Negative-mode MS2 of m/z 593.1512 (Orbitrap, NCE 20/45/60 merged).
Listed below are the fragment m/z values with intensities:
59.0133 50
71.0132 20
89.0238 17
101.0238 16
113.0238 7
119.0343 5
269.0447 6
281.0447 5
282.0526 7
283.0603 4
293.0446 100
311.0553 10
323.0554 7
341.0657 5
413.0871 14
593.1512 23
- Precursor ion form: [M-H]-
- Molecular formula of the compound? C27H30O15
- What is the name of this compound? Meloside A
- Top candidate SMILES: OCC1OC(c2c(O)cc3oc(-c4ccc(O)cc4)cc(=O)c3c2O)C(OC2OC(CO)C(O)C(O)C2O)C(O)C1O
